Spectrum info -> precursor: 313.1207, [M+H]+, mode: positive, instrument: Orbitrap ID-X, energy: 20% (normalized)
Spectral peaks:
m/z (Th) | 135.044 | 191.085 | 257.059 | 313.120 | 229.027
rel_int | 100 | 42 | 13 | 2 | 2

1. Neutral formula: C14H20N2O4S
2. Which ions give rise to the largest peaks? 257.059 C10H13N2O4S+, 191.085 C7H15N2O2S+, 135.044 C8H7O2+
3. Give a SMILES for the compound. N(Cc1ccc2c(c1)OCO2)S(=O)(=O)N1CCCCCC1
